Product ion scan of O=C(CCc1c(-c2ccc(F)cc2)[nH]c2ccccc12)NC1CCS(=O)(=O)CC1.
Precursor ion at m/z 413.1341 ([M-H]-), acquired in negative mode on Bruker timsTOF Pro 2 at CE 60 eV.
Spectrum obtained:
63.9619 88 O2S-
64.9696 23 HO2S-
71.0500 28
78.9861 23 CH3O2S-
120.0129 30 C3H6NO2S-
126.0919 100 C7H12NO-
190.0551 61 C7H12NO3S-
210.0696 13
